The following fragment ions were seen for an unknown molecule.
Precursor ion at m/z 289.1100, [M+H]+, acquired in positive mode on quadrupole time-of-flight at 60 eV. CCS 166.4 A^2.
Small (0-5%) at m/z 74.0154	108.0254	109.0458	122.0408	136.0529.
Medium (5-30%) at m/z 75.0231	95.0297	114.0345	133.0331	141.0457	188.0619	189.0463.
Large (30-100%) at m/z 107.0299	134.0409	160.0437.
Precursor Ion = C14H14FN4O2+
Diagnostic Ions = 109.0458 = fluorobenzyl
Formula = C14H13FN4O2
Groups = amide, lactam, benzene ring, piperazine, pyrazole, aryl fluoride
Smiles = O=C1CN(C(=O)c2ccn(-c3ccc(F)cc3)n2)CCN1
